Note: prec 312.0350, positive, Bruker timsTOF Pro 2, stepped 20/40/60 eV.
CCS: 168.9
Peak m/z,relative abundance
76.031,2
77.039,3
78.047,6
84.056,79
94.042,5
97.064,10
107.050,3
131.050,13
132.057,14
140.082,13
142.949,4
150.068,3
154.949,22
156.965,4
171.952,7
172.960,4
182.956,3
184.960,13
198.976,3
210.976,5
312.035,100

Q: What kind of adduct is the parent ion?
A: [M+H]+
Q: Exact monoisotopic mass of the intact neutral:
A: 311.0269
Q: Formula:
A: C12H14BrN3O2
Q: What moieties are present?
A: alcohol; benzene ring; aryl bromide
Q: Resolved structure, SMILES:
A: Cc1cn(CC(O)COc2ccc(Br)cc2)nn1
